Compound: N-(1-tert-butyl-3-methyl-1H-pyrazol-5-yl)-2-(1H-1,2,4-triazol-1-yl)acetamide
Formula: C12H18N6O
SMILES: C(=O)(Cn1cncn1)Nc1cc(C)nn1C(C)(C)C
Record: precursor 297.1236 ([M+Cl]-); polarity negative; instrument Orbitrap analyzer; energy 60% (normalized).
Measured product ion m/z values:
Tall (> 30 %) at m/z 122.0354 [C5H4N3O-]	68.0248 [C2H2N3-].
Medium (5–30 %) at m/z 108.0198 [C4H2N3O-]	96.0562 [C4H6N3-]	82.0405 [C3H4N3-]	205.0835 [C8H9N6O-].
Short (≤ 5 %) at m/z 55.0297	261.1458 [C12H17N6O-].
